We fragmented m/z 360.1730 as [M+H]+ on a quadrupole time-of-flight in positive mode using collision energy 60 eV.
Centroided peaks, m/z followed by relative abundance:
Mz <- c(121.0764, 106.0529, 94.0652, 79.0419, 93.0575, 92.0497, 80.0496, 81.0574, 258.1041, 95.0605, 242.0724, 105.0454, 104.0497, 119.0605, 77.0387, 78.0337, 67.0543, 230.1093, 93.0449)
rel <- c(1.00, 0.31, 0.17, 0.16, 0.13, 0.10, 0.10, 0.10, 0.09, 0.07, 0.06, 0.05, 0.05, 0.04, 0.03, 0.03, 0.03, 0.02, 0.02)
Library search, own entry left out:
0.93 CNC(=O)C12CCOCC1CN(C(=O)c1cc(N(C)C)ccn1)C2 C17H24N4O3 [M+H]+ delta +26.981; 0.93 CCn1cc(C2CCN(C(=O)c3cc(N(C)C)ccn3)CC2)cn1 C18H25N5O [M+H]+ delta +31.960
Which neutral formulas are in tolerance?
C16H23F2N3O4 (+0.2 ppm), C19H22FN3O3 (+3.4 ppm), C15H31Cl2NO4 (+7.5 ppm); 66 CHNOPSFCl formulas within 10 ppm
Best-fit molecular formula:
C19H22FN3O3
Major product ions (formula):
258.1041 C14H13FN3O+; 242.0724 C13H9FN3O+; 121.0764 C7H9N2+; 106.0529 C6H6N2+; 95.0605 C5H7N2+; 92.0497 C6H6N+; 80.0496 C5H6N+; 79.0419 C5H5N+
Which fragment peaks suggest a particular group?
77.0387 = phenyl
Structure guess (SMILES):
CN(C)c1ccnc(C(=O)Nc2cc(F)ccc2OCC2CCCO2)c1
